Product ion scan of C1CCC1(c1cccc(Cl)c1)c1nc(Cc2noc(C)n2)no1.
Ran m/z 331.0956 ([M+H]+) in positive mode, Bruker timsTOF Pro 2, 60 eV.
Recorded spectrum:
102.0469 ... 1.000 C8H6+; 137.0159 ... 0.967 C8H6Cl+;
129.0704 ... 0.932 C10H9+; 130.0781 ... 0.858 C10H10+;
125.0158 ... 0.844 C7H6Cl+; 115.0550 ... 0.742 C9H7+;
101.0391 ... 0.556 C8H5+; 128.0627 ... 0.458 C10H8+
Ion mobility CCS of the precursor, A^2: 172.4
